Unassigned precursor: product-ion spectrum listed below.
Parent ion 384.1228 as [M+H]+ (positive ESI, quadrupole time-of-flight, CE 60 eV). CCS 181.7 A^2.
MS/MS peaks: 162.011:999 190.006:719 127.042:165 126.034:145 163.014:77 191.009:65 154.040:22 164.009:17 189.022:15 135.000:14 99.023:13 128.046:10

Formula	C19H18ClN5O2
Smiles	COc1cc(N2CCN(C(=O)c3ccc(Cl)c4cccnc34)CC2)ncn1
